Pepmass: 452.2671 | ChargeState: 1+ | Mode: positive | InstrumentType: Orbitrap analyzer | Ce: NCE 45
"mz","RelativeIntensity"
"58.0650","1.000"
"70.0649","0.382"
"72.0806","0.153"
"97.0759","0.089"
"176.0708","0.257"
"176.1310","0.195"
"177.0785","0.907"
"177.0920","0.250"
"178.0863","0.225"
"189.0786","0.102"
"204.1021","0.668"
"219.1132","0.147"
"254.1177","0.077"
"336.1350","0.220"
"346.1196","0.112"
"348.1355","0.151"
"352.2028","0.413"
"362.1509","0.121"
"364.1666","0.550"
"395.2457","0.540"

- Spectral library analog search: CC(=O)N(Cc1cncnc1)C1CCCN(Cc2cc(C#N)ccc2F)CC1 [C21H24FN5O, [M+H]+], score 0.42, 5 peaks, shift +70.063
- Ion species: [M+H]+
- Anyone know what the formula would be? C25H33N5O3
- Major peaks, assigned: 364.1666 C21H22N3O3+; 204.1021 C12H14NO2+; 58.0650 C3H8N+
- What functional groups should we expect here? methoxy; tertiary amine; aniline nitrogen; urea; benzene ring; piperazine
- Deduced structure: N(C)C(=O)N1N=C(c2ccc(N3CCN(C)CC3)cc2)c2cc(OC)c(OC)cc2CC1C
- Library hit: (rac)-BAY1238097
